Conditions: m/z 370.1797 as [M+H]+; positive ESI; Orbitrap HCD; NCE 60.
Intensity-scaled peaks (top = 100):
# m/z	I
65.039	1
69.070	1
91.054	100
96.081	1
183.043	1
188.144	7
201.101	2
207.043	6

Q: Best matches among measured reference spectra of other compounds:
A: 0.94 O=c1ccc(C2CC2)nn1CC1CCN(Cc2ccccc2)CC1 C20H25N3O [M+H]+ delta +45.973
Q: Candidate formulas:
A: C20H24ClN5 (+1.1 ppm), C19H29Cl2N3 (-3.9 ppm), C10H24FN9O3S (+4.7 ppm); 33 CHNOPSFCl formulas within 5 ppm
Q: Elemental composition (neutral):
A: C20H24ClN5
Q: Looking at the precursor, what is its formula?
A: C20H25ClN5+
Q: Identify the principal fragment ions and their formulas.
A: 207.043 C9H8ClN4+; 188.144 C13H18N+; 91.054 C7H7+
Q: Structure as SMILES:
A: CC1CCN(Cc2ccccc2)CC1N(C)c1nc(Cl)nc2[nH]ccc12
Q: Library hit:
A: N-((3S,4S)-1-benzyl-4-methylpiperidin-3-yl)-2-chloro-N-methyl-7H-pyrrolo[2,3-d]pyrimidin-4-amine
